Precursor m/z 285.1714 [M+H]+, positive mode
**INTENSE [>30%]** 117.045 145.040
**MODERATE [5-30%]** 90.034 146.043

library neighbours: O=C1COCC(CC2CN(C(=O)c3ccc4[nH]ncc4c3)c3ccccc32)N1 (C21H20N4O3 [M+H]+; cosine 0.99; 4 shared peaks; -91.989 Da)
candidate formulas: C8H22ClFN8 (+0.4 ppm), C16H20N4O (+1.5 ppm), C14H25N2O2P (-4.4 ppm); 17 CHNOPSFCl formulas within 10 ppm
formula: C16H20N4O
fragments: 145.040 C8H5N2O+; 117.045 C7H5N2+
smiles: O=C(c1ccc2[nH]ncc2c1)N1CCN(CC2CC2)CC1
instrument: Bruker timsTOF Pro 2
collision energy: 40 eV
ccs: 173.9
